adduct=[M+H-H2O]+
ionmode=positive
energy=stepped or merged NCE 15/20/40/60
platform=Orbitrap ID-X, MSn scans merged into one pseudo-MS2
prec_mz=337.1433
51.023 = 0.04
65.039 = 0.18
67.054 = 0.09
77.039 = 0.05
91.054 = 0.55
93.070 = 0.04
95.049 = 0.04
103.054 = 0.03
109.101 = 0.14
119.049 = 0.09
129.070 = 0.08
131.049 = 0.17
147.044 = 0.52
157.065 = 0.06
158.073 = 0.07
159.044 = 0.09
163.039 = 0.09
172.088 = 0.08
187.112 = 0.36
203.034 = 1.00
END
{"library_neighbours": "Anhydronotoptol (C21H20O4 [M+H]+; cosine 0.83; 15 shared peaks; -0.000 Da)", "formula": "C21H22O5", "fragments": "203.034 C11H7O4+, 159.044 C10H7O2+, 109.101 C8H13+, 67.054 C5H7+, 65.039 C5H5+", "np_class": "Shikimates and Phenylpropanoids; Coumarins", "smiles": "CC(=CCOc1c2ccoc2cc2oc(=O)ccc12)CC(O)C=C(C)C", "name": "Notopterol"}
